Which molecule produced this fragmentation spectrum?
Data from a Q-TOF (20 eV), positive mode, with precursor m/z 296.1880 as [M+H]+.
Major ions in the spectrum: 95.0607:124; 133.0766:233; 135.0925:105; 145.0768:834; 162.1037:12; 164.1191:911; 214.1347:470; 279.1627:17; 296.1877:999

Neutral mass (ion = [M+H]+): 296.1880 - 1.0073 = 295.1807 Da.
Note: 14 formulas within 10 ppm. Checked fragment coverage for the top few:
C14H22FN5O -0.4 ppm, 83%
C17H21N5 +3.5 ppm, 100%
C14H25N5S -7.9 ppm, 82%
Top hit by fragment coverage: C17H21N5 [+3.5 ppm, RDBE 10]
Major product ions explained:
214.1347 C13H16N3+, loss of C4H6N2
164.1191 C9H14N3+, loss of C8H8N2
145.0768 C9H9N2+, loss of C8H13N3
135.0925 C8H11N2+, loss of C9H11N3
133.0766 C8H9N2+, loss of C9H13N3
95.0607 C5H7N2+, loss of C12H15N3
The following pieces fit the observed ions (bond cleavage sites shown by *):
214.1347 *C1CCCN1Cc1nc2ccccc2n1C
164.1191 *CN1CCCC1c1cnn(C)c1
145.0768 *Cc1nc2ccccc2n1C
135.0925 *CCCC(*)c1cnn(C)c1
The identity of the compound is Cn1cc(C2CCCN2Cc2nc3ccccc3n2C)cn1, formula C17H21N5.
